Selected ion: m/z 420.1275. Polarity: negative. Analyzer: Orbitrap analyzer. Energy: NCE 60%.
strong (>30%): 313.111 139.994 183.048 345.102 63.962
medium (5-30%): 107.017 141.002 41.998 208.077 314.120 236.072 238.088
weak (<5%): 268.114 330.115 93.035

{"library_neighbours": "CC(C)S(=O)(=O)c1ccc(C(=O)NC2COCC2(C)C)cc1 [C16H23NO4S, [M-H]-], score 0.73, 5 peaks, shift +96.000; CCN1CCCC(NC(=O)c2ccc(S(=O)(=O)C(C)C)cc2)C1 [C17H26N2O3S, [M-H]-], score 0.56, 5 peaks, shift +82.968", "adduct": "[M-H]-", "neutral_mass": "421.1348", "candidate_formulas": "C24H23NO4S (0.0 ppm), C14H21F2N7O4S (+0.9 ppm), C24H21ClFN3O (-2.2 ppm), C14H30ClFN3O4PS (-4.6 ppm); 86 CHNOPSFCl formulas within 5 ppm", "formula": "C24H23NO4S", "precursor_ion": "C24H22NO4S-", "smiles": "Cc1ccc(NC(=O)c2ccc(S(=O)(=O)C(C)C)cc2)c(C(=O)c2ccccc2)c1"}
